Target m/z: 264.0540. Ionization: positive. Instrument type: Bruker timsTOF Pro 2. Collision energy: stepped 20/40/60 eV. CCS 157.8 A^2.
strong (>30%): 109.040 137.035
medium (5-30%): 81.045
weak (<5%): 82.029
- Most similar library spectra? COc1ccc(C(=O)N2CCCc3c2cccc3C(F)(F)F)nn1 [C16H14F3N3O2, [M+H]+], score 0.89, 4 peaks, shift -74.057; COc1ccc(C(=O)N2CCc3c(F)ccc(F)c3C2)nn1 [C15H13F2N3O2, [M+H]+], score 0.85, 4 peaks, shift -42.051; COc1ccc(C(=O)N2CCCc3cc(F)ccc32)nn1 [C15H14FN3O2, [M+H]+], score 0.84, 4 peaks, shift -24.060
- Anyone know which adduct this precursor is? [M+H]+
- Formulas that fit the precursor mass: C5H9F4N5OS (+1.3 ppm), C8H11FN3O4P (-1.5 ppm), C12H10ClN3O2 (+2.2 ppm), C7H11Cl2N7 (+5.4 ppm), C7H16ClFNO4P (-8.5 ppm); 32 CHNOPSFCl formulas within 10 ppm
- what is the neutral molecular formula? C12H10ClN3O2
- Top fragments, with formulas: 137.035 C6H5N2O2+; 109.040 C5H5N2O+; 81.045 C4H5N2+
- Output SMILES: O=C(Cn1ncccc1=O)Nc1cccc(Cl)c1
